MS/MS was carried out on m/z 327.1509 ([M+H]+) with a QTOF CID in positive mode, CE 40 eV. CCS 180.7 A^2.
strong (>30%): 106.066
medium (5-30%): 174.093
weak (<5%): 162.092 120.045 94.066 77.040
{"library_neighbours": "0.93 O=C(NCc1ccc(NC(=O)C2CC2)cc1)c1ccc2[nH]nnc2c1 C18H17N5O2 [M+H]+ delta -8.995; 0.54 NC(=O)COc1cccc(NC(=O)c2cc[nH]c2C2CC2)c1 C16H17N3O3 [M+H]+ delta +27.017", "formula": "C19H19FN2O2", "smiles": "O=C(Cc1cccc(F)c1)NCc1ccc(NC(=O)C2CC2)cc1"}
